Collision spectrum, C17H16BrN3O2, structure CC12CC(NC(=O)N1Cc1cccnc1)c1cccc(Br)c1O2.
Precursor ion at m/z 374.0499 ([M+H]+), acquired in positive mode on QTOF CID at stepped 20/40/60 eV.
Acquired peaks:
> 30 %: m/z 374.051 [C17H17BrN3O2+], 92.050 [C6H6N+], 149.108 [C9H13N2+]
5–30 %: m/z 133.077 [C8H9N2+], 93.057 [C6H7N+], 132.081 [C9H10N+], 225.950 [C8H5BrNO2+], 222.976 [C10H8BrO+], 331.045 [C16H16BrN2O+], 108.081, 117.058 [C8H7N+], 135.056 [C7H7N2O+], 103.042
≤ 5 %: m/z 181.961 [C7H5BrN+], 316.016, 131.061 [C8H7N2+], 175.087 [C10H11N2O+]
